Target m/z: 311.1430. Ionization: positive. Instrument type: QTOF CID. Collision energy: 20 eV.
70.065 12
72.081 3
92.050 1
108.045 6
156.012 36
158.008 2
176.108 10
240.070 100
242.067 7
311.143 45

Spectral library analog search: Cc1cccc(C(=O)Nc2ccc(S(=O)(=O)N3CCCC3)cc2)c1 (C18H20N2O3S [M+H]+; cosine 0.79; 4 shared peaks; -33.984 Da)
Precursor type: [M+H]+
What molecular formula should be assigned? C15H22N2O3S
Give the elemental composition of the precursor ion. C15H23N2O3S+
Which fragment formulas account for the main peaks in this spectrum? 240.070 C11H14NO3S+; 176.108 C11H14NO+; 156.012 C6H6NO2S+; 72.081 C4H10N+; 70.065 C4H8N+
IHD? 6
Substructure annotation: amide; sulfonamide; benzene ring; pyrrolidine
SMILES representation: CC(C)CC(=O)Nc1ccc(S(=O)(=O)N2CCCC2)cc1
Title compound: 3-methyl-N-[4-(pyrrolidine-1-sulfonyl)phenyl]butanamide
